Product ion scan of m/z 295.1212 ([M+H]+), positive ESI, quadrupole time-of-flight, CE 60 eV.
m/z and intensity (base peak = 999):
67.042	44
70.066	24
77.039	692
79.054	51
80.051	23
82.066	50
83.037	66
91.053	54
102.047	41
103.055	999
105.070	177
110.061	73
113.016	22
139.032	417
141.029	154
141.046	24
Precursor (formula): C15H20ClN2O2+
Peak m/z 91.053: C7H7+
From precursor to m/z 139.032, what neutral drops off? C7H12N2O2
Formula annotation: C15H19ClN2O2
Q: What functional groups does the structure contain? amide, secondary amine, benzene ring, piperidine, pyrrolidine, aryl chloride
What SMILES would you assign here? Cc1cc(OCC(=O)NC2C3CNCC32)cc(C)c1Cl
Putative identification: N-[(1R,5S,6R)-3-azabicyclo[3.1.0]hexan-6-yl]-2-(4-chloro-3,5-dimethylphenoxy)acetamide
